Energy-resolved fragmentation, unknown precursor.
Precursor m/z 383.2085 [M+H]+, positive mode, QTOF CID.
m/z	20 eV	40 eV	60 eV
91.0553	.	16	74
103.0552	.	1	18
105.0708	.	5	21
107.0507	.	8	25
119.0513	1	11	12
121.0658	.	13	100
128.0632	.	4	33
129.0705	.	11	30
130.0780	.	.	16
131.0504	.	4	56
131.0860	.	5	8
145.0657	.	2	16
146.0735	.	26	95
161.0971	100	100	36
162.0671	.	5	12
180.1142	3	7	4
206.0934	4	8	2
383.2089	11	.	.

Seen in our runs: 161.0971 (C11H13O+) tops the low-energy scan, 121.0658 (C8H9O+) tops the high-energy scan.
{"fragments": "162.0671 C8H8N3O+, 161.0971 C11H13O+, 146.0735 C8H8N3+, 145.0657 C10H9O+, 131.0504 C9H7O+, 130.0780 C10H10+, 129.0705 C10H9+, 128.0632 C10H8+", "formula": "C21H26N4O3", "smiles": "COc1ccc(C(NC(=O)Nc2cccnc2N2CCOCC2)C2CC2)cc1"}
